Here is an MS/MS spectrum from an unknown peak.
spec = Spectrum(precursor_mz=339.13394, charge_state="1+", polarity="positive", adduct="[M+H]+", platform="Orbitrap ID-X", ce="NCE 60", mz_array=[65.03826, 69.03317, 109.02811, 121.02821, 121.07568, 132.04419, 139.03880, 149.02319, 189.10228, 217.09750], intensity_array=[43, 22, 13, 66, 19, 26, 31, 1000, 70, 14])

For [M+H]+ the neutral molecule weighs 339.13394 - 1.0073 = 338.1267.
The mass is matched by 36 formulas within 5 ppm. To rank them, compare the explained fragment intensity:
C13H19N6O3P +3.1 ppm, 100%
C16H19FN2O5 -3.4 ppm, 100%
C19H18N2O4 0.0 ppm, 99%
Coverage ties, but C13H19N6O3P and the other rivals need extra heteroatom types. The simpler C19H18N2O4 is right (0.0 ppm; RDBE 12).
Annotated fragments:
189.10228 C11H13N2O+, loss of C8H6O3
149.02319 C8H5O3+, loss of C11H14N2O
121.02821 C7H5O2+, loss of C12H14N2O2
65.03826 C5H5+, loss of C14H14N2O4
Putative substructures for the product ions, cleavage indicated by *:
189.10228 *Nc1ccc(N2CCCC2=O)c(C)c1
149.02319 *C(=O)c1ccc2c(c1)OCO2
121.02821 *c1ccc2c(c1)OCO2
Hence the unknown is Cc1cc(NC(=O)c2ccc3c(c2)OCO3)ccc1N1CCCC1=O, corresponding to C19H18N2O4.
